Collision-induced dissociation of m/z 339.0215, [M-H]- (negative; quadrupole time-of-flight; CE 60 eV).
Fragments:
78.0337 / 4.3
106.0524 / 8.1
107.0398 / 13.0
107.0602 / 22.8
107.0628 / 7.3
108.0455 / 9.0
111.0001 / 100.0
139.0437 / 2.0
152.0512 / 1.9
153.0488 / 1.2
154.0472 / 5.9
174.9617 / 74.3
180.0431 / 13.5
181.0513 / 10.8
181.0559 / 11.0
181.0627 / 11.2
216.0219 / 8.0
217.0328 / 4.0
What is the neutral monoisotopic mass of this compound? 340.0285. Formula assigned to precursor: C14H12ClN2O4S-. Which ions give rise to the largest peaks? 217.0328 C12H9O2S-; 174.9617 C6H4ClO2S-; 111.0001 C6H4Cl-; 108.0455 C6H6NO-; 78.0337 C5H4N-. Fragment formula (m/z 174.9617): C6H4ClO2S-. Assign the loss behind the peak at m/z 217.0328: C2H3ClN2O2. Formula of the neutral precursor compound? C14H13ClN2O4S. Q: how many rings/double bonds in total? 9. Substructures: amide, aniline nitrogen, sulfonamide, benzene ring, aryl chloride. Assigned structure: NC(=O)COc1cccc(NS(=O)(=O)c2ccc(Cl)cc2)c1.
